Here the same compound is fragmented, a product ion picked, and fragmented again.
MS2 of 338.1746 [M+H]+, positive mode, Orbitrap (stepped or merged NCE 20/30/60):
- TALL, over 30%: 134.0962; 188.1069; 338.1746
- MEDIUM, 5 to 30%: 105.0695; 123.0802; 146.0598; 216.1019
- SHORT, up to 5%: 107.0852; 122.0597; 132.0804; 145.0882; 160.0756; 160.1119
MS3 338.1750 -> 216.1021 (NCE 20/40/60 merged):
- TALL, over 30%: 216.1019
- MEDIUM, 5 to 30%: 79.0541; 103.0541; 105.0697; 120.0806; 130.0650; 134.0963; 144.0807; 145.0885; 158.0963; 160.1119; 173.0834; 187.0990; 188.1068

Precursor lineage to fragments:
C21H24NO3+ -(C8H10O)-> C13H14NO2+
- Best-fit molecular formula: C21H23NO3
- Can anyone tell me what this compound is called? 2,5-dimethylphenyl 1-(2,4-dimethylphenyl)-5-oxo-3-pyrrolidinecarboxylate
- Structure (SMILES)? Cc1ccc(N2CC(C(=O)Oc3cc(C)ccc3C)CC2=O)c(C)c1
